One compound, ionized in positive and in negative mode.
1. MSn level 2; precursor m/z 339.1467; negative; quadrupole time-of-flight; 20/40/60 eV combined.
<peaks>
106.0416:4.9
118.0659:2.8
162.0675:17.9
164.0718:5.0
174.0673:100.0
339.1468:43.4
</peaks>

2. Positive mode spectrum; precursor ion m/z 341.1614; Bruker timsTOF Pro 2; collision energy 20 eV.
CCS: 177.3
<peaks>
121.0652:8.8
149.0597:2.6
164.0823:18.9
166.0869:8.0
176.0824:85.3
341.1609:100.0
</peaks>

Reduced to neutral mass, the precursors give 340.1540 from 339.1467 as [M-H]-, 340.1541 from 341.1614 as [M+H]+.
Suggest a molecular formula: C18H20N4O3. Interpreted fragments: from the [M-H]- precursor, 174.0673 C9H8N3O-; 164.0718 C9H10NO2-; 162.0675 C8H8N3O-. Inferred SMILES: COc1ccccc1CC(=O)NCc1c(C)nc2cc(=O)[nH]n2c1C.
